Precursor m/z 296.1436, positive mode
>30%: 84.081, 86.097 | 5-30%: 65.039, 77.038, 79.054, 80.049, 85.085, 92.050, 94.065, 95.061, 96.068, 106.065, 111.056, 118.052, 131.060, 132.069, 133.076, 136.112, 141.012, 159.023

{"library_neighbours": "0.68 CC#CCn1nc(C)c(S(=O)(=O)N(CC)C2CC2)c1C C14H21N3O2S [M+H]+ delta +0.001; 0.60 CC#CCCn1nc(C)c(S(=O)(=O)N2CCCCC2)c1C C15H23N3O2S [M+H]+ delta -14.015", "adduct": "[M+H]+", "formula": "C14H21N3O2S", "fragments": "96.068 C5H8N2+, 95.061 C5H7N2+, 92.050 C6H6N+, 86.097 C5H12N+, 84.081 C5H10N+", "smiles": "CC#CCn1nc(C)c(S(=O)(=O)N2CCCCC2)c1C", "instrument": "Bruker timsTOF Pro 2", "collision_energy": "60 eV", "ccs": "170.3"}
